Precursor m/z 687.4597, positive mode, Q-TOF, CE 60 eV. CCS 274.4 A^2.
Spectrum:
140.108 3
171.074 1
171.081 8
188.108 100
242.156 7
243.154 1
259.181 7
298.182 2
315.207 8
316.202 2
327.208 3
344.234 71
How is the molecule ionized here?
[2M+H]+
Molecule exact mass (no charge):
343.2260
Assigned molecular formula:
C20H29N3O2
Precursor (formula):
C40H59N6O4+
MS2 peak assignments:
344.234 C20H30N3O2+, 188.108 C12H14NO+, 171.081 C12H11O+
What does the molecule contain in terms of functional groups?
amide; primary amine; secondary amine; benzene ring; morpholine
Enter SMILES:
CC1(C)CN(C(=O)c2ccc3c(c2)C(CN)CCC3)CC2(CNC2)O1
Compound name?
1-(7-{6,6-dimethyl-5-oxa-2,8-diazaspiro[3.5]nonane-8-carbonyl}-1,2,3,4-tetrahydronaphthalen-1-yl)methanamine
